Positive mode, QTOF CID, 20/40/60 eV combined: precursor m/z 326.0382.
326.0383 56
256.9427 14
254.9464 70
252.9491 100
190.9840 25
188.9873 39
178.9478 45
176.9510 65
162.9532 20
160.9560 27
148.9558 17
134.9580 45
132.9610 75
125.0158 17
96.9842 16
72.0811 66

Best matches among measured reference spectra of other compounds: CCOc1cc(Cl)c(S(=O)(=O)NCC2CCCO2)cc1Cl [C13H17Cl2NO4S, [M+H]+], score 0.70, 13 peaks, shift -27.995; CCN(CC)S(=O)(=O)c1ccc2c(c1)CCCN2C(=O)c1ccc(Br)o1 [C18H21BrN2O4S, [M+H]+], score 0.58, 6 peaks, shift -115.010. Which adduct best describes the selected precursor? [M+H]+. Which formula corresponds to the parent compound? C12H17Cl2NO3S. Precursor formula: C12H18Cl2NO3S+. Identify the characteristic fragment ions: 125.0158 = chlorobenzyl. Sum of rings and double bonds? 4. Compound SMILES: CCOc1cc(Cl)c(S(=O)(=O)N(CC)CC)cc1Cl.
